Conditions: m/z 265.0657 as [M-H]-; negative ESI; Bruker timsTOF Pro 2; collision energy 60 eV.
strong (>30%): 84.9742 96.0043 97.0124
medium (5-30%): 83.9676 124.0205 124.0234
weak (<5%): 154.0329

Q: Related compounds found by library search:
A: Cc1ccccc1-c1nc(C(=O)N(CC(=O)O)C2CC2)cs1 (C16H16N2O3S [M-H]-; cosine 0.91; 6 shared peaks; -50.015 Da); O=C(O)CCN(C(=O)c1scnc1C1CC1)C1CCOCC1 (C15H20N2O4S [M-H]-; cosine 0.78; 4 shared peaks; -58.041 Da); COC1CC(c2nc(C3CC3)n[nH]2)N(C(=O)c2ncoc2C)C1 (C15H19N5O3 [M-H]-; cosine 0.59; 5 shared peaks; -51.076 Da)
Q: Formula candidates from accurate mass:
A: C12H14N2O3S (+1.7 ppm), C15H10F4 (+4.2 ppm), C10H19O4PS (-4.5 ppm), C7H15ClN6OS (+5.0 ppm), C13H7FN6 (+5.1 ppm); 31 CHNOPSFCl formulas within 10 ppm
Q: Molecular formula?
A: C12H14N2O3S
Q: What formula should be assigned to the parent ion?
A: C12H13N2O3S-
Q: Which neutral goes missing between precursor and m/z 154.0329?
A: C5H5NO2
Q: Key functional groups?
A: carboxylic acid; amide; thiazole
Q: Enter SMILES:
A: O=C(O)CN(C(=O)c1csc(C2CC2)n1)C1CC1
